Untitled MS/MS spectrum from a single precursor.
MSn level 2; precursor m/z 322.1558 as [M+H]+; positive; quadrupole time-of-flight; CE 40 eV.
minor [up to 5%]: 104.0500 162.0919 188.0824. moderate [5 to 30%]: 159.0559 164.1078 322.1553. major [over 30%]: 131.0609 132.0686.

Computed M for [M+H]+: 322.1558 - 1.0073 = 321.1485
Elemental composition C19H19N3O2 (+2.5 ppm, RDBE 12), picked from 33 formulas within 10 ppm.
Assign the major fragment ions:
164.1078 C10H14NO+, loss of C9H6N2O
159.0559 C9H7N2O+, loss of C10H13NO
132.0686 C8H8N2+, loss of C11H12NO2
131.0609 C8H7N2+, loss of C11H13NO2
Candidate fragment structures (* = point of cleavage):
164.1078 *N1CC(C)Oc2ccc(C)cc21
159.0559 *C(=O)Cc1c[nH]c2ncccc12
132.0686 *Cc1c[nH]c2ncccc12
131.0609 *Cc1c[nH]c2ncccc12
What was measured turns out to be Cc1ccc2c(c1)N(C(=O)Cc1c[nH]c3ncccc13)CC(C)O2, i.e. C19H19N3O2.
